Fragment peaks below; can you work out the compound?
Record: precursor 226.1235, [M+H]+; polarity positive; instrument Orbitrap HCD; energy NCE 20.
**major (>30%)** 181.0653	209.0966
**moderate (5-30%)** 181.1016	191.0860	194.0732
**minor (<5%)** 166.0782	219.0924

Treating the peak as [M+H]+ leaves a neutral of 226.1235 - 1.0073 = 225.1162 Da.
Considering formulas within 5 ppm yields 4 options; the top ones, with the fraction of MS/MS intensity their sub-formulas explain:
C12H16FNO2 -1.3 ppm, 0%
C7H17ClFN5 +2.5 ppm, 74%
C15H15NO +3.8 ppm, 88%
Anyone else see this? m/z 181.1016 fits C14H13+ from C15H15NO but nothing from C7H17ClFN5.
C15H15NO is favoured by the fragmentation data (+3.8 ppm; RDBE 9).
The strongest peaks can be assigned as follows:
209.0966 C15H13O+, loss of ammonia (H3N)
194.0732 C14H10O+, loss of CH6N
191.0860 C15H11+, loss of H5NO
181.1016 C14H13+, loss of CH3NO
181.0653 C13H9O+, loss of C2H7N
Substructures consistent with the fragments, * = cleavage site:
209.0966 *C1CC1c1ccc(-c2cccc(O)c2)cc1
194.0732 *CC(*)c1ccc(-c2cccc(O)c2)cc1
191.0860 *c1cccc(-c2ccc(C3CC3*)cc2)c1
181.0653 *C(*)c1ccc(-c2cccc(O)c2)cc1
Spectrum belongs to OG-L002 (C15H15NO); structure given as c1cc(O)cc(-c2ccc(C3CC3N)cc2)c1.
